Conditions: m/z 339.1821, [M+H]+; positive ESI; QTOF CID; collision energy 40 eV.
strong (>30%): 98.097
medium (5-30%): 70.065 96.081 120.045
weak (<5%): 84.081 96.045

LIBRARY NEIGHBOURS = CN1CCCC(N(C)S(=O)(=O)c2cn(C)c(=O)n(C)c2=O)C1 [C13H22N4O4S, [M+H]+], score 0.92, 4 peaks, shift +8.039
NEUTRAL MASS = 338.1743
FORMULA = C19H22N4O2
DIAGNOSTIC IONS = 84.081 = tetrahydropyridinium (piperidine type)
SMILES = CN1CCCCC1C(=O)Nc1cccc(C(=O)Nc2ccccn2)c1
NAME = 1-methyl-N-{3-[(pyridin-2-yl)carbamoyl]phenyl}piperidine-2-carboxamide
